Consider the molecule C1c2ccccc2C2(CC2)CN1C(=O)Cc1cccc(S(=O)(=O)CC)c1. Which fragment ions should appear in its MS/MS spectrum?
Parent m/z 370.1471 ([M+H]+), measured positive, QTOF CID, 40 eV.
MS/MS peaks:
128.062 (20), 130.066 (23), 131.073 (24), 143.086 (13), 155.016 (7), 158.097 (60), 160.112 (100), 183.048 (36)
